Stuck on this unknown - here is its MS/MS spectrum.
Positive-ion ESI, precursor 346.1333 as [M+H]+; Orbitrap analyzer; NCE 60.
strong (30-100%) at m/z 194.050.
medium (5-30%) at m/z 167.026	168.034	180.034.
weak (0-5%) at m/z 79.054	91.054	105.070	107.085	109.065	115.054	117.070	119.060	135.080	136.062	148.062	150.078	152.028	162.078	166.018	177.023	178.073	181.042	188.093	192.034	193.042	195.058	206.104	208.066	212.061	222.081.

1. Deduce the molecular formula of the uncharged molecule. C16H19N5O2S
2. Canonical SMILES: Cc1ccc(OCCn2c(SCCO)nc3c(N)ncnc32)cc1
3. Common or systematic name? 2-({6-amino-9-[2-(4-methylphenoxy)ethyl]-9H-purin-8-yl}sulfanyl)ethanol
